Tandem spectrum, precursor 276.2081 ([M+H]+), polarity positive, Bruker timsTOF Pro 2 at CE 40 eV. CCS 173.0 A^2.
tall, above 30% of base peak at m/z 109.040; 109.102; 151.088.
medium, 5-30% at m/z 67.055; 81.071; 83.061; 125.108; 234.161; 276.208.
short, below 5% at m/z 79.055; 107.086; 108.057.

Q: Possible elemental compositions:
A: C13H26FN3O2 (-0.3 ppm), C15H30ClNO (-2.8 ppm), C16H25N3O (+3.9 ppm), C13H29N3OS (-8.4 ppm), C9H22FN9 (+9.5 ppm); 6 CHNOPSFCl formulas within 10 ppm
Q: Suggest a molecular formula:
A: C16H25N3O
Q: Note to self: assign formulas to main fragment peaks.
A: 234.161 C13H20N3O+, 151.088 C8H11N2O+, 109.102 C8H13+, 109.040 C5H5N2O+, 81.071 C6H9+
Q: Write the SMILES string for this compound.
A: Cc1c(C(=O)NCC23CCC(CC2)C3)cnn1C(C)C
